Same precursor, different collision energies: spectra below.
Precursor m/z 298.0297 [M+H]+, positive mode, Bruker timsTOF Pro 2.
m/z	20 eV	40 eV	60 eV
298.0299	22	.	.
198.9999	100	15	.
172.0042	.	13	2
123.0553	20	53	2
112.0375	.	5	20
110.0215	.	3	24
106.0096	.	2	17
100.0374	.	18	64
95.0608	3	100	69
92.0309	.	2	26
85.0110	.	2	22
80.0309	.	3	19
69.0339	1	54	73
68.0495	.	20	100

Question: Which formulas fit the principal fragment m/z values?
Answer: 198.9999 C7H7N2OS2+, 172.0042 C4H5F3NOS+, 112.0375 C3H5F3N+, 110.0215 C3H3F3N+, 106.0096 C3H2F2NO+, 100.0374 C2H5F3N+, 92.0309 C3H4F2N+, 80.0309 C2H4F2N+
Question: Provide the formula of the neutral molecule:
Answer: C9H10F3N3OS2
Question: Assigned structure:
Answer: O=C(CSc1nnc(C2CC2)s1)NCC(F)(F)F
Question: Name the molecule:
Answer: 2-[(5-cyclopropyl-1,3,4-thiadiazol-2-yl)sulfanyl]-N-(2,2,2-trifluoroethyl)acetamide
